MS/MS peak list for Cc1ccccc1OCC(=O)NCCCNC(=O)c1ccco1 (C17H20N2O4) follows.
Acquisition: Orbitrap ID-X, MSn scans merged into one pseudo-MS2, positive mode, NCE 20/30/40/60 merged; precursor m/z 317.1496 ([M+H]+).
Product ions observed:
strong (>30%): 95.013 [C5H3O2+] 152.070 [C8H10NO2+] 99.068 [C5H9NO+] 206.117 [C12H16NO2+] 317.149 [C17H21N2O4+]
medium (5-30%): 124.039 [C6H6NO2+] 121.065 [C8H9O+] 43.042 [C2H5N+]
